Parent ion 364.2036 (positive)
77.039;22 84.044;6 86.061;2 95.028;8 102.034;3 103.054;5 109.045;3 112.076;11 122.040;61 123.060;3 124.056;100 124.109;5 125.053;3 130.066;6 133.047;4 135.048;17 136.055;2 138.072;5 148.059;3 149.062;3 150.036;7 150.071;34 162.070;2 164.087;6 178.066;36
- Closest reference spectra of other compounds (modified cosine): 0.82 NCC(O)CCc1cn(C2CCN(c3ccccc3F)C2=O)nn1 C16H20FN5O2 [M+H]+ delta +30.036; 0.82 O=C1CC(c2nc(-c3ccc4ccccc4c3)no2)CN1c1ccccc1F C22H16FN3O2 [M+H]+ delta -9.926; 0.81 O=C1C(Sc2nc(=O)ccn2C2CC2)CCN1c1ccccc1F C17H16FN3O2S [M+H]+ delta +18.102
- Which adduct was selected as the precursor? [M+H]+
- Candidate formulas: C21H30ClNO2 (-0.5 ppm), C10H28F2N7O3P (+1.1 ppm), C19H26FN3O3 (+1.4 ppm), C11H27F2N5O6 (+9.3 ppm); 42 CHNOPSFCl formulas within 10 ppm
- Which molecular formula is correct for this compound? C19H26FN3O3
- What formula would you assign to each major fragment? 178.066 C10H9FNO+, 124.056 C7H7FN+, 122.040 C7H5FN+
- Which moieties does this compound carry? amide, lactam, benzene ring, aryl fluoride
- Assigned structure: CCN(CC(=O)NC(C)(C)C)C(=O)C1CC(=O)N(c2ccccc2F)C1
- MS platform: Bruker timsTOF Pro 2
- Energy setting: 60 eV
- Collision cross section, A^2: 189.6
